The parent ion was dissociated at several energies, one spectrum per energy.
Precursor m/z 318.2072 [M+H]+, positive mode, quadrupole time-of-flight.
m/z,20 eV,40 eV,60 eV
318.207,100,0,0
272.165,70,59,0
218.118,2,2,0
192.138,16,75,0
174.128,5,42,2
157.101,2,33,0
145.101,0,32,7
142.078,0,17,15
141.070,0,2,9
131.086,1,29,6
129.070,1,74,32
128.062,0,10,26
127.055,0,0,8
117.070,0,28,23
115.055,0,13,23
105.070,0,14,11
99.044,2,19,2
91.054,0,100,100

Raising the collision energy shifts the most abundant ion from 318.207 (C19H28NO3+) to 91.054 (C7H7+).
- Assign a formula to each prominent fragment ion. 272.165 C17H22NO2+, 192.138 C12H18NO+, 174.128 C12H16N+, 157.101 C12H13+, 145.101 C11H13+, 142.078 C11H10+, 131.086 C10H11+, 129.070 C10H9+
- Determine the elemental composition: C19H27NO3
- Annotated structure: CCOC1CC(C(=O)N2CCC(c3ccccc3)C(CO)C2)C1
